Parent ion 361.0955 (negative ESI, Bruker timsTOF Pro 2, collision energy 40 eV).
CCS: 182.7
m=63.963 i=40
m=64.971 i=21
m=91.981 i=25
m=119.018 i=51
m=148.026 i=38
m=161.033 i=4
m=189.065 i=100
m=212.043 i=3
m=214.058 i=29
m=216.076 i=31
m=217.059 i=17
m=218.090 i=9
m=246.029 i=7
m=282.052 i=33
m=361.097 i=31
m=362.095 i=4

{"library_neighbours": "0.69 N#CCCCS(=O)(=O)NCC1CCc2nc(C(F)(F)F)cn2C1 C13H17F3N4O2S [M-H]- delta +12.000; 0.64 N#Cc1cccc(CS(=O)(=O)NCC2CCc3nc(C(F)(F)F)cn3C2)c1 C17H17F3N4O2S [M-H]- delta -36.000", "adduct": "[M-H]-", "formula": "C14H17F3N4O2S", "fragments": "218.090 C9H11F3N3-, 216.076 C9H9F3N3-, 189.065 C8H8F3N2-, 161.033 C6H4F3N2-, 91.981 CH2NO2S-, 64.971 HO2S-, 63.963 O2S-", "smiles": "N#CC1(CS(=O)(=O)NCC2CCc3nc(C(F)(F)F)cn3C2)CC1"}
